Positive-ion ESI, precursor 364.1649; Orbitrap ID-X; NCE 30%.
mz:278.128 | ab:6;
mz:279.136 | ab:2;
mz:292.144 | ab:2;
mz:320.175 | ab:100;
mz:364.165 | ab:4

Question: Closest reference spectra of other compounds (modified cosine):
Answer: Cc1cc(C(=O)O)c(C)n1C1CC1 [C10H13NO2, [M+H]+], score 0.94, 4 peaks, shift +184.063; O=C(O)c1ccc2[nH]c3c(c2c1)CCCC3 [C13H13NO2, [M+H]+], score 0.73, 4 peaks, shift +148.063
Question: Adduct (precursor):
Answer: [M+H]+
Question: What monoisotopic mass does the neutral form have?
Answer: 363.1583
Question: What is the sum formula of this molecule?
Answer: C21H21N3O3
Question: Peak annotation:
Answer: 320.175 C20H22N3O+, 278.128 C17H16N3O+
Question: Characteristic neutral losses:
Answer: CO2 (carbon dioxide) to 320.175
Question: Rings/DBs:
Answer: 13
Question: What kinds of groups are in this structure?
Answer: carboxylic acid, benzene ring, pyridine
Question: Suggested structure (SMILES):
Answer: CNc1ncc(-c2ccc3c(=O)c(C(=O)O)cn(C4CC4)c3c2C)cc1C
Question: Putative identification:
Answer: Ozenoxacin
